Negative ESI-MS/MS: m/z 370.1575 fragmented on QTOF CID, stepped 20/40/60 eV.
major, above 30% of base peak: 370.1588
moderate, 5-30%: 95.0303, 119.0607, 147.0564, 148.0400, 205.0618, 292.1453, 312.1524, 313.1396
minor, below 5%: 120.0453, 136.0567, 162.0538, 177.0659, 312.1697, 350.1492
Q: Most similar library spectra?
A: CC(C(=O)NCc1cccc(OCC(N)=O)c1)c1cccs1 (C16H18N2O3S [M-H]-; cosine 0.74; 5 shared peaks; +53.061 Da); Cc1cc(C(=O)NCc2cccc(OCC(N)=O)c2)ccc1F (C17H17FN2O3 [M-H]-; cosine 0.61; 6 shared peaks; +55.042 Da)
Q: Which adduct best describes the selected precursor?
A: [M-H]-
Q: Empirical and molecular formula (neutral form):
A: C20H22FN3O3
Q: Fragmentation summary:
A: 312.1524 C18H19FN3O-; 205.0618 C10H9N2O3-; 147.0564 C8H7N2O-
Q: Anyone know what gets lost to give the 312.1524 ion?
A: C2H2O2
Q: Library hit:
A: N-{[3-(carbamoylmethoxy)phenyl]methyl}-2-(3-fluorophenyl)pyrrolidine-1-carboxamide
Q: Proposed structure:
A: NC(=O)COc1cccc(CNC(=O)N2CCCC2c2cccc(F)c2)c1
